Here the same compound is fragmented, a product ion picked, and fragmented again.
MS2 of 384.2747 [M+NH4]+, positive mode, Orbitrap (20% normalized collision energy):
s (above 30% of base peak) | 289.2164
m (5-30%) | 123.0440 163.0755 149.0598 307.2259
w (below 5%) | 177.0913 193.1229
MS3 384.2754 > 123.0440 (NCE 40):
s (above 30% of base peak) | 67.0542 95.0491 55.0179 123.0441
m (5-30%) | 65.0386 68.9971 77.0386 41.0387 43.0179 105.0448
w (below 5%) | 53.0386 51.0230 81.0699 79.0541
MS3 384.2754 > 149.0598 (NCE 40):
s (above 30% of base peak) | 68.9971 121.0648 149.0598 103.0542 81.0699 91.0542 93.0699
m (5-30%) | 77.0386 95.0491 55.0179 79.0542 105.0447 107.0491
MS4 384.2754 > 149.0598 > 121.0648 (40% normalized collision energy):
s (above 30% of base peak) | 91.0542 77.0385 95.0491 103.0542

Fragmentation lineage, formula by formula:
C21H38NO5+ -(C14H31NO3)-> C7H7O2+
C21H38NO5+ -(C12H29NO3)-> C9H9O2+ -(CO)-> C8H9O+
Q: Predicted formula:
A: C21H34O5
Q: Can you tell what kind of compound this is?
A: Lipids and lipid-like molecules > Fatty Acyls > Fatty alcohols
Q: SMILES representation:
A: CC(=O)OC(CCCCCCCCCC(C)O)Cc1cc(O)cc(O)c1
Q: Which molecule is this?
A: [(2R,12S)-1-(3,5-dihydroxyphenyl)-12-hydroxytridecan-2-yl] acetate
